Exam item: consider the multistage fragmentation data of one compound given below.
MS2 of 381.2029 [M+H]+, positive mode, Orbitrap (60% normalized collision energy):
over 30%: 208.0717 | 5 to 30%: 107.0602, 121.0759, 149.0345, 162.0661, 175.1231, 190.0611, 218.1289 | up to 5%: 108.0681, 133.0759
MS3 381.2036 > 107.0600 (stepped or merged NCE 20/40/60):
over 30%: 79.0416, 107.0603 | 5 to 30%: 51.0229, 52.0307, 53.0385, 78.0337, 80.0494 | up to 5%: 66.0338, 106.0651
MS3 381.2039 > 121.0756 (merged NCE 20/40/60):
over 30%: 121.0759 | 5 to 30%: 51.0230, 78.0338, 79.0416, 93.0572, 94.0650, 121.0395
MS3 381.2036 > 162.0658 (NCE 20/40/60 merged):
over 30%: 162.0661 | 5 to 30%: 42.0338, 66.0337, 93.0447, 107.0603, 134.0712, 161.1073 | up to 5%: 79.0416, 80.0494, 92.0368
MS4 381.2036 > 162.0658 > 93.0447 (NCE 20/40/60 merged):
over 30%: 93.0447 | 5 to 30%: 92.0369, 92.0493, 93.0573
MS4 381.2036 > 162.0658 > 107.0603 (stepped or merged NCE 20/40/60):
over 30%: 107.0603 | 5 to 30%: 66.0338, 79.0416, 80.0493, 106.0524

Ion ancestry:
C20H25N6O2+ -(C14H18N4O2)-> C6H7N2+
C20H25N6O2+ -(C13H16N4O2)-> C7H9N2+
C20H25N6O2+ -(C12H17N3O)-> C8H8N3O+ -(C3H3NO)-> C5H5N2+
C20H25N6O2+ -(C12H17N3O)-> C8H8N3O+ -(C2HNO)-> C6H7N2+
1. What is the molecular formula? C20H24N6O2
2. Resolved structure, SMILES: Cn1cc(C(=O)NCC2CCN(c3ccncc3)CC2)c(=O)c2cnn(C)c21
